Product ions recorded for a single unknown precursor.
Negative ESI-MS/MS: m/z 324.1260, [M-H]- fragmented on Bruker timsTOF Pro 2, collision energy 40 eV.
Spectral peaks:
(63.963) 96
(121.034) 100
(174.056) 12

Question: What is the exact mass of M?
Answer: 325.1348
Question: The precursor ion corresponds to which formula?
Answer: C16H22NO4S-
Question: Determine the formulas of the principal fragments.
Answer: 174.056 C10H8NO2-; 121.034 C4H9O2S-; 63.963 O2S-
Question: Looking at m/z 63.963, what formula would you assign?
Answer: O2S-
Question: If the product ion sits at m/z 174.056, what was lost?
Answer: C6H14O2S
Question: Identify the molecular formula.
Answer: C16H23NO4S
Question: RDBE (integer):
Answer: 6
Question: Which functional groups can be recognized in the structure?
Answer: amide, benzene ring
Question: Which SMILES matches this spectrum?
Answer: O=S(=O)(CCC(=O)NC1CCOc2ccccc21)CC(C)C
